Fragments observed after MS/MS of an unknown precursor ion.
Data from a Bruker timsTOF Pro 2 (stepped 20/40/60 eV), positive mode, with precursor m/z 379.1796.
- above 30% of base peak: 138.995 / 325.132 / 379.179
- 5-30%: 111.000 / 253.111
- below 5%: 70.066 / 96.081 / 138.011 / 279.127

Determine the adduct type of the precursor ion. [M+H]+
Exact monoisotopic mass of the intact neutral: 378.1710
Looking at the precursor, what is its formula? C20H28ClN2O3+
Major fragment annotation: 325.132 C16H22ClN2O3+; 253.111 C13H18ClN2O+; 138.995 C7H4ClO+; 111.000 C6H4Cl+; 96.081 C6H10N+
Which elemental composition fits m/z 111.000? C6H4Cl+
How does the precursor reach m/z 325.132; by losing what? C4H6
Fingerprint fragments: 70.066 = pyrrolinium (proline/pyrrolidine immonium)
Which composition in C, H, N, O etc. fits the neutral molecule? C20H27ClN2O3
What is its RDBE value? 8
Moieties: amide; benzene ring; pyrrolidine; aryl chloride
Connectivity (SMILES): N(CC)(C(=O)c1ccc(Cl)cc1)C1CCN(C(=O)C(C)OCC2CC2)C1
